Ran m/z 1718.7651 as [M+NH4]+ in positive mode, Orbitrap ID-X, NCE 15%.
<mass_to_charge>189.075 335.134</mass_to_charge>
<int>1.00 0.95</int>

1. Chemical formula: C77H120O41
2. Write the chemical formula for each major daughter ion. 189.075 C8H13O5+
3. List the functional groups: carboxylic acid; ester; aldehyde; alcohol; glycoside
4. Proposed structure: CC(=O)OC1C(C)OC(OC(=O)C23CCC(C)(C)CC2C2=CCC4C5(C)CCC(OC6OC(C(=O)O)C(O)C(OC7OCC(O)C(O)C7O)C6OC6OC(CO)C(O)C(O)C6O)C(C)(C=O)C5CCC4(C)C2(C)CC3)C(OC2OC(C)C(OC3OCC(O)C(OC4OCC(O)C(O)C4O)C3O)C(OC3OC(CO)C(O)C(O)C3O)C2O)C1O
